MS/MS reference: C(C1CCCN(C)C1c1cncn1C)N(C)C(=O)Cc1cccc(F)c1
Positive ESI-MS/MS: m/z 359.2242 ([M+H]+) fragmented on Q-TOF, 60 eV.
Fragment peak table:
110.097 (100, C7H12N+), 95.063 (34), 109.045 (17, C7H6F+), 83.061 (15, C4H7N2+), 94.066 (13, C6H8N+), 135.093 (9), 108.082 (7), 161.108 (4), 121.078 (4), 120.082 (3), 133.077 (3), 147.093 (3), 149.109 (3), 123.092 (3), 77.039 (3, C6H5+), 96.081 (3, C6H10N+), 109.077 (2), 146.085 (2)
